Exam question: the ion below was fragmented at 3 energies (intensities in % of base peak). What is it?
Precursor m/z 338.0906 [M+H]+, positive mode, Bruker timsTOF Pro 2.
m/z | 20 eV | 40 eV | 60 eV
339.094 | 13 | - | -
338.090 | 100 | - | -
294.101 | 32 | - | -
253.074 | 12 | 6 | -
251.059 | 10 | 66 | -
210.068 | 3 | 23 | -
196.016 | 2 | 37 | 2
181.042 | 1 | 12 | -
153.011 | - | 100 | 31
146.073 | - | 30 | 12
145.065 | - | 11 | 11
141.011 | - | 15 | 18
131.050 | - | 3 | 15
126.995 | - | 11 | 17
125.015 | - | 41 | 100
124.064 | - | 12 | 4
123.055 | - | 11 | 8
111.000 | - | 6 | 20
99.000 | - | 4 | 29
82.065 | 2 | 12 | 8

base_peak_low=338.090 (C15H17ClN3O4+); base_peak_high=125.015 (C7H6Cl+)
Question: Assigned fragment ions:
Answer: 294.101 C14H17ClN3O2+, 210.068 C11H13ClNO+, 196.016 C9H7ClNO2+, 181.042 C10H10ClO+, 153.011 C8H6ClO+, 145.065 C10H9O+, 141.011 C7H6ClO+, 131.050 C9H7O+
Question: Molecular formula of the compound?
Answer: C15H16ClN3O4
Question: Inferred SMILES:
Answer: Cc1nn(CC(=O)N2CCC(Oc3cccc(Cl)c3)C2)c(=O)o1
